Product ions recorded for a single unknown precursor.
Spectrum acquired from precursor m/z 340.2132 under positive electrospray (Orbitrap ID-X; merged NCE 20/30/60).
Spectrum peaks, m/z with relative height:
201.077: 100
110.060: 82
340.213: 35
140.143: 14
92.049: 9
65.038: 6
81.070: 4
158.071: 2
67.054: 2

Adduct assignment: [M+H]+
Determine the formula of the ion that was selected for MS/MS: C19H26N5O+
Lost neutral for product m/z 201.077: C9H17N
Neutral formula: C19H25N5O
Rings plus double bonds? 10
Substructures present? urea; pyridine; piperidine; pyrazole
Candidate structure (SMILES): CC1CCN(C(=O)Nc2cnn(Cc3ccccn3)c2)CC12CCC2
Putative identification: 9-methyl-N-{1-[(pyridin-2-yl)methyl]-1H-pyrazol-4-yl}-6-azaspiro[3.5]nonane-6-carboxamide
